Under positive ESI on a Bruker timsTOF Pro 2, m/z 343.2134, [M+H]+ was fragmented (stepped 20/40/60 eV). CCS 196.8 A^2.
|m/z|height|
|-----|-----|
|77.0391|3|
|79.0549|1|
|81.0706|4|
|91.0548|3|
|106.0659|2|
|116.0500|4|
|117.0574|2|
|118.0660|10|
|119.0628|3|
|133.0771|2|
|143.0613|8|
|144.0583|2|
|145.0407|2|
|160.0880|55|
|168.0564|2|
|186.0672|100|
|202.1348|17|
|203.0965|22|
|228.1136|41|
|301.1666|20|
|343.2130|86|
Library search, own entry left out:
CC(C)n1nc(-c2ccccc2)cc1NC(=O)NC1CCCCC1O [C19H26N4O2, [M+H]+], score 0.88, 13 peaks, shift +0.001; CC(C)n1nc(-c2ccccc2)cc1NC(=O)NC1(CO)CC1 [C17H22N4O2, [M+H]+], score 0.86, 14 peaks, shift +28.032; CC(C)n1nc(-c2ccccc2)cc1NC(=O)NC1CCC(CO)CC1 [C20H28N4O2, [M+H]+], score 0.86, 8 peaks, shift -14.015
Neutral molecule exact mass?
342.2056
Anyone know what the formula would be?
C19H26N4O2
Formula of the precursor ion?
C19H27N4O2+
Structure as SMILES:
CC(C)n1nc(-c2ccccc2)cc1NC(=O)NC1CCC(O)CC1
